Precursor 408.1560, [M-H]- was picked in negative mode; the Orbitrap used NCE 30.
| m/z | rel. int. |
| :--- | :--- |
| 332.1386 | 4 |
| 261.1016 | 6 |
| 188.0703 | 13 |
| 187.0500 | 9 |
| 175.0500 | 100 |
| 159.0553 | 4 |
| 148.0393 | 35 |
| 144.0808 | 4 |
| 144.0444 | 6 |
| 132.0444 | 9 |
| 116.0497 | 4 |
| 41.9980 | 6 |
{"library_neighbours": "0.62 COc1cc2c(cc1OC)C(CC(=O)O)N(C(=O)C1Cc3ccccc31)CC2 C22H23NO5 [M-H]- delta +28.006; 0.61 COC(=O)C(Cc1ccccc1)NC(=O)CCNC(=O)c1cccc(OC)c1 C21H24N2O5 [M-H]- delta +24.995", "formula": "C22H23N3O5", "fragments": "188.0703 C11H10NO2-; 187.0500 C10H7N2O2-; 175.0500 C9H7N2O2-; 148.0393 C8H6NO2-; 132.0444 C8H6NO-", "diagnostic_ions": "41.9980 = cyanate", "smiles": "COC(=O)C(Cc1ccccc1)NC(=O)CCC1NC(=O)c2ccccc2NC1=O"}
